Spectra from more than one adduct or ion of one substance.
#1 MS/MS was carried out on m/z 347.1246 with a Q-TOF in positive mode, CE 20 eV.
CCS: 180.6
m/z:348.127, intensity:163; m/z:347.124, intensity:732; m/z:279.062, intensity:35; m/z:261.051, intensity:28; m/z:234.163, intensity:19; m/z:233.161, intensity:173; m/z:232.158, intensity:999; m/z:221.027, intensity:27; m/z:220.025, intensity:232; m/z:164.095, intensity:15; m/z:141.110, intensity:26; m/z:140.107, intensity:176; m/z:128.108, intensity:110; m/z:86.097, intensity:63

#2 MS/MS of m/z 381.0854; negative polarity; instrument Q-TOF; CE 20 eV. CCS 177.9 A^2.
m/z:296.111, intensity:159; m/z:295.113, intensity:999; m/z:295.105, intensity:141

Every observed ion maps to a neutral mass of 346.1173 from 347.1246 as [M+H]+, 346.1160 from 381.0854 as [M+Cl]-.
{"formula": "C15H20F2N2O3S", "fragments": "from the [M+Cl]- precursor, 295.113 C14H19N2O3S-", "smiles": "c1(NCCC(=O)NC2CCCC2)ccccc1S(=O)(=O)C(F)F", "name": "N-cyclopentyl-3-[(2-difluoromethanesulfonylphenyl)amino]propanamide"}
